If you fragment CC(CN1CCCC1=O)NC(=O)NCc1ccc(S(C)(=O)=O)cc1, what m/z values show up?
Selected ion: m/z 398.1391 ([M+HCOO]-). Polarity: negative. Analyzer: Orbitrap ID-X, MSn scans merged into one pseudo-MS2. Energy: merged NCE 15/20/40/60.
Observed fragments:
MZ;RA (%);assignment
44.998;100;
63.962;16;O2S-
78.986;14;CH3O2S-
84.045;12;C4H6NO-
155.017;39;C7H7O2S-
210.023;21;C9H8NO3S-
352.133;54;C16H22N3O4S-
398.139;18;
